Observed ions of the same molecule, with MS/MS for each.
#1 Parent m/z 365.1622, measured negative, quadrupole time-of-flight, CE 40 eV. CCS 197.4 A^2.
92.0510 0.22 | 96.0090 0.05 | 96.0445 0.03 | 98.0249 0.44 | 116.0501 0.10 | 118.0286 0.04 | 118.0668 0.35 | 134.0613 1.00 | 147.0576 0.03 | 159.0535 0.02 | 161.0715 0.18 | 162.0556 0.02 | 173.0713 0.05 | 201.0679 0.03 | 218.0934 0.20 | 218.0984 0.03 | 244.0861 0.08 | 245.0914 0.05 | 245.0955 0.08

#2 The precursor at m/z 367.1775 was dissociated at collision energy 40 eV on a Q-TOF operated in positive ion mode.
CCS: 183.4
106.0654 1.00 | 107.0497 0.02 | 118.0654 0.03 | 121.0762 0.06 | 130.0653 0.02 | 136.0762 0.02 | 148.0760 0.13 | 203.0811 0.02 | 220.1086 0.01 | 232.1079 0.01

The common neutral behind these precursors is 366.1695 from 365.1622 as [M-H]-; 366.1702 from 367.1775 as [M+H]+.
{"formula": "C20H22N4O3", "fragments": "from the [M-H]- precursor, 218.0934 C11H12N3O2-; 134.0613 C8H8NO-; 118.0668 C8H8N-; 98.0249 C4H4NO2-; 92.0510 C6H6N-", "smiles": "CC(=O)Nc1ccc(CNC(=O)C2CC(=O)N(C)C2c2cccnc2)cc1", "name": "rac-(2R,3R)-N-[(4-acetamidophenyl)methyl]-1-methyl-5-oxo-2-(pyridin-3-yl)pyrrolidine-3-carboxamide"}
